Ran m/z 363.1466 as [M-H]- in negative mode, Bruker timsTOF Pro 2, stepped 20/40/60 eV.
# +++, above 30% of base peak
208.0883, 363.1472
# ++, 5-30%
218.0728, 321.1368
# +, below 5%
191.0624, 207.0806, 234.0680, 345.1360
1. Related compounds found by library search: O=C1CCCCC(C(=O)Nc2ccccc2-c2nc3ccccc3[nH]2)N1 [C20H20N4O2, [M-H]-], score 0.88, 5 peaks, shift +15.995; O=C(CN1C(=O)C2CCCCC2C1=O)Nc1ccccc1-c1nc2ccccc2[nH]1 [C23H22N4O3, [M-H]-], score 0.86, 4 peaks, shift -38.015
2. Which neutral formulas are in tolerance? C20H20N4O3 (+0.9 ppm), C19H24O7 (+4.6 ppm), C20H20F4N2 (-6.5 ppm); 82 CHNOPSFCl formulas within 10 ppm
3. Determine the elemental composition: C20H20N4O3
4. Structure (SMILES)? c1cccc(NC(=O)C2CC(O)CN2C(C)=O)c1-c1nc2ccccc2[nH]1
